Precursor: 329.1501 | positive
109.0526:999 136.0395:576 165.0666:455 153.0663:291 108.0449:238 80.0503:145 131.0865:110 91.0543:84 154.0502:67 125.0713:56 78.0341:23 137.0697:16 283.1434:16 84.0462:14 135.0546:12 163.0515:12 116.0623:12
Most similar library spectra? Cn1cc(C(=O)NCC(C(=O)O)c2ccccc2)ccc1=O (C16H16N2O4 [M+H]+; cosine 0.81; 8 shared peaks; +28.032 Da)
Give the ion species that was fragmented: [M+H]+
Which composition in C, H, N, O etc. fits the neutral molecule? C18H20N2O4
PRECURSOR_FORMULA: C18H21N2O4+
Compute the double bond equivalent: 10
Functional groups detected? carboxylic acid, amide, benzene ring, pyridine
Propose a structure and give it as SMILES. CCC(CNC(=O)c1ccn(C)c(=O)c1)(C(=O)O)c1ccccc1
Instrument: Bruker timsTOF Pro 2
Which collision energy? 40 eV
CCS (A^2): 179.0
